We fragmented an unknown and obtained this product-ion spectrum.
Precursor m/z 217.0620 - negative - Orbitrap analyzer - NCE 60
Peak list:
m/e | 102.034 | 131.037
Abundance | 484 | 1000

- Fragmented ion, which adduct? [M-H]-
- Which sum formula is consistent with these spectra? C11H10N2O3
- SMILES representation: Cn1nc(CC(=O)O)c2ccccc2c1=O
